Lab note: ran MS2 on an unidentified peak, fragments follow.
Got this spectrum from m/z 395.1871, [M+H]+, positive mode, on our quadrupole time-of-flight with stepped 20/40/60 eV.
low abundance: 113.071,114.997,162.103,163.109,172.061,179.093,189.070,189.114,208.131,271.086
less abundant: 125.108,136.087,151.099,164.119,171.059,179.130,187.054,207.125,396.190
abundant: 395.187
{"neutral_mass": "394.1787", "precursor_ion": "C17H27N6O3S+", "fragments": "207.125 C10H15N4O+, 179.130 C9H15N4+, 171.059 C7H11N2OS+, 164.119 C9H14N3+, 151.099 C7H11N4+", "formula": "C17H26N6O3S", "rdbe": "8", "groups": "lactam, sulfonamide, imidazole, pyrazole", "smiles": "CCn1nccc1N1CCCC(NS(=O)(=O)c2cn(CC(C)C)cn2)C1=O"}
